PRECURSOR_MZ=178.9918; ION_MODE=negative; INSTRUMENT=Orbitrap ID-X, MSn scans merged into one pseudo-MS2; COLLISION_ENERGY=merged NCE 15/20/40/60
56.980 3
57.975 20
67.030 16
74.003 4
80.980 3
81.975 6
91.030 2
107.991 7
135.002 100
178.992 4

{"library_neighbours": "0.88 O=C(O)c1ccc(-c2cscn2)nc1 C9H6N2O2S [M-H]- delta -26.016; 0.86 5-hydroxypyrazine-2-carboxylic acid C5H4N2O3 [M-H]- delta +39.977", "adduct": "[M-H]-", "formula": "C7H4N2O2S", "neutral_losses": "CO2 (carbon dioxide) to 135.002", "smiles": "n1cnc2sccc2c1C(=O)O"}
